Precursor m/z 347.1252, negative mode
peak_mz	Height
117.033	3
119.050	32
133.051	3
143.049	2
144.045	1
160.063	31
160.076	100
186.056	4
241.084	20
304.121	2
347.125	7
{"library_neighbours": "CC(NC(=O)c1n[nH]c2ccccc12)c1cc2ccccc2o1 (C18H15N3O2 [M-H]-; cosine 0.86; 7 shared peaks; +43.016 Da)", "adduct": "[M-H]-", "formula": "C18H16N6O2", "fragments": "186.056 C11H8NO2-; 160.076 C10H10NO-; 160.063 C7H6N5-; 119.050 C8H7O-; 117.033 C8H5O-", "name": "1-[(1S)-1-(1-benzofuran-2-yl)ethyl]-3-[1-(pyrimidin-2-yl)-1H-pyrazol-4-yl]urea", "smiles": "O=C(Nc1cnn(-c2ncccn2)c1)NC(C)c1cc2ccccc2o1", "instrument": "Bruker timsTOF Pro 2", "collision_energy": "20/40/60 eV combined", "ccs": "194.9"}
